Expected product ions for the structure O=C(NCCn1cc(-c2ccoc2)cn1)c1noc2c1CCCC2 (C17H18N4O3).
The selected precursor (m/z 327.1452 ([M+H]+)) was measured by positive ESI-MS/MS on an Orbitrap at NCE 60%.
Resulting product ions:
193.0971 100
168.0654 52
149.0708 94
139.0865 5
122.0598 26
94.0649 17
79.0541 9
72.0443 7
67.0541 9
55.0178 25
45.0335 29
44.0495 11
